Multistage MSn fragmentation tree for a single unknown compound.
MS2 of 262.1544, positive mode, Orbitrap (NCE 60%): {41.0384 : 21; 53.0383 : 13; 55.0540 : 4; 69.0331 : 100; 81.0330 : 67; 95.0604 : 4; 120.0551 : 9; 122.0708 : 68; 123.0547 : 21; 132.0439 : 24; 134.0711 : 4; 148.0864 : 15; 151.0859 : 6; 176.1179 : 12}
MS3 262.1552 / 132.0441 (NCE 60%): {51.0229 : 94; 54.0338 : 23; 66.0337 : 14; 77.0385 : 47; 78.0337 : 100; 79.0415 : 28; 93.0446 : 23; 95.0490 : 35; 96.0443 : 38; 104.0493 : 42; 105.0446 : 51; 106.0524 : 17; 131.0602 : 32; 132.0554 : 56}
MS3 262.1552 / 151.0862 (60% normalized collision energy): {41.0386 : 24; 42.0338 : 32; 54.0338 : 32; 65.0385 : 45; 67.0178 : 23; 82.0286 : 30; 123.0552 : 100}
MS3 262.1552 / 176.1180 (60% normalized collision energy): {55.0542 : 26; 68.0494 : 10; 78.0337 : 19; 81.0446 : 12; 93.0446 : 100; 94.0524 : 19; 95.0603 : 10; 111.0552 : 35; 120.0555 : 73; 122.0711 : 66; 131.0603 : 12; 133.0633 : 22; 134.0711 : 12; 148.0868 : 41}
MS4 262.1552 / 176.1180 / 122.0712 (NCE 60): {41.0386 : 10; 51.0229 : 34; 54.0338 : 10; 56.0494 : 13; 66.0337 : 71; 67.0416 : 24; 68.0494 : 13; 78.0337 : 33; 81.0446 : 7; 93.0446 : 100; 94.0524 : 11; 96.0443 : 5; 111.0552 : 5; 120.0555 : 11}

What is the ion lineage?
C14H20N3O2+, minus C6H14N2O gives C8H6NO+
C14H20N3O2+, minus C6H9NO gives C8H11N2O+
C14H20N3O2+, minus C4H6O2 gives C10H14N3+, minus C4H6 gives C6H8N3+
Which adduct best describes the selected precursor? [M+H]+. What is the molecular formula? C14H19N3O2. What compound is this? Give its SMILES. c1ccnc(N2CCC(O)CC2)c1NC(=O)C1CC1.
